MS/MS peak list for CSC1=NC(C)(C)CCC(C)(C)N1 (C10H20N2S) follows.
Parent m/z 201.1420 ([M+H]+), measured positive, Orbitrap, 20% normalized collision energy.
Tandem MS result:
Large (over 30%) | 201.1419 [C10H21N2S+]
Medium (5 to 30%) | 91.0321 [C2H7N2S+]
Small (up to 5%) | 111.1165 [C8H15+]
